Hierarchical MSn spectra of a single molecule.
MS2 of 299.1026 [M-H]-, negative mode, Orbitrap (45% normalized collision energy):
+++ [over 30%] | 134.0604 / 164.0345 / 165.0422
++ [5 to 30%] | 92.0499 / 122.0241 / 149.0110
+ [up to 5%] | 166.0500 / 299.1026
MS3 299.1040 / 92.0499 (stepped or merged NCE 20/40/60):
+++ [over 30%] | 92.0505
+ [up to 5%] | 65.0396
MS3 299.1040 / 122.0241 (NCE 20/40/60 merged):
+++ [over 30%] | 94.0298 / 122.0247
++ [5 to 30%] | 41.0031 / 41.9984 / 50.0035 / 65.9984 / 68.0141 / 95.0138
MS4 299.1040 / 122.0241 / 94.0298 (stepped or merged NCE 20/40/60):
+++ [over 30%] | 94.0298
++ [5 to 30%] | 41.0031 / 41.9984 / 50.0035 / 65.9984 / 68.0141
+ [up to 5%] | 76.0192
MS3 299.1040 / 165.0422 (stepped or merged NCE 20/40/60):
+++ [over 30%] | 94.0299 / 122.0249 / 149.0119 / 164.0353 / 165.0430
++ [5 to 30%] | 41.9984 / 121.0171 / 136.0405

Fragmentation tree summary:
C16H15N2O4-, minus C10H9NO4 gives C6H6N-
C16H15N2O4-, minus C10H11NO2 gives C6H4NO2-, minus CO gives C5H4NO-
C16H15N2O4-, minus C8H8NO gives C8H7NO3-
Molecular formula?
C16H16N2O4
Inferred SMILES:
CC(=O)Nc1ccc(Oc2ccc(NC(C)=O)cc2O)cc1
Compound:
N-(4-(4-Acetamido-2-hydroxyphenoxy)phenyl)acetamide
